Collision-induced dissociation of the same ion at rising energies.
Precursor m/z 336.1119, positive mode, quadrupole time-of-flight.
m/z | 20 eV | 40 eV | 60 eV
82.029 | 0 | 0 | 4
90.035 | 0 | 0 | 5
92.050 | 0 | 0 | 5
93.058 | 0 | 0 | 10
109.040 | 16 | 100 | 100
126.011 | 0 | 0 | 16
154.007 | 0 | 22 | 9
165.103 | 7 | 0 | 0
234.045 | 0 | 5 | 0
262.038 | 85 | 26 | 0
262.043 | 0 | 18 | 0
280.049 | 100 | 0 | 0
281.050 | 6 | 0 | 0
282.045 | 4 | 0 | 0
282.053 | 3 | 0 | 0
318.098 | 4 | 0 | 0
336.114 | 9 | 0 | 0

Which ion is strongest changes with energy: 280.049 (C12H11ClN3O3+) at the low end, 109.040 (C5H5N2O+) at the high end.
What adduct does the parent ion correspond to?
[M+H]+
What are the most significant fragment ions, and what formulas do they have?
280.049 C12H11ClN3O3+; 262.038 C12H9ClN3O2+; 126.011 C6H5ClN+; 109.040 C5H5N2O+; 93.058 C6H7N+
State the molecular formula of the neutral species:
C16H18ClN3O3
Compound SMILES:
Cc1c(C(=O)Nc2ccc(Cl)c(C(=O)O)c2)cnn1C(C)(C)C
Annotated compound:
5-(1-tert-butyl-5-methyl-1H-pyrazole-4-amido)-2-chlorobenzoic acid
